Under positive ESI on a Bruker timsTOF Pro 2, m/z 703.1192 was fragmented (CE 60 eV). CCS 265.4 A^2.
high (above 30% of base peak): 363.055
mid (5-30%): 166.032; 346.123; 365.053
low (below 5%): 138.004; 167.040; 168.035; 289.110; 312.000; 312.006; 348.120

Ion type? [2M+Na]+. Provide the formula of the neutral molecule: C15H17ClN2O3S. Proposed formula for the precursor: C30H34Cl2N4NaO6S2+. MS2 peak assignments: 166.032 C8H8NOS+. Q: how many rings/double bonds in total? 8. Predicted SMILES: CC1COCCN1C(=O)CC1Sc2ccc(Cl)cc2NC1=O.
